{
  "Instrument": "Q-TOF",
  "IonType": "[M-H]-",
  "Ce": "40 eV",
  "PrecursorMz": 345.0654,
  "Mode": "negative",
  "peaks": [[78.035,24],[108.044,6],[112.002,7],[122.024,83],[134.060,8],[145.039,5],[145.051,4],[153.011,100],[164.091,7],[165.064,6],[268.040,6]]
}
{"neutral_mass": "346.0720", "fragments": "153.011 C8H6ClO-; 122.024 C6H4NO2-; 78.035 C5H4N-", "formula": "C17H15ClN2O4", "groups": "carboxylic acid, amide, benzene ring, pyridine, morpholine, aryl chloride", "smiles": "O=C(O)c1ccc(C(=O)N2CCOC(c3ccc(Cl)cc3)C2)cn1"}
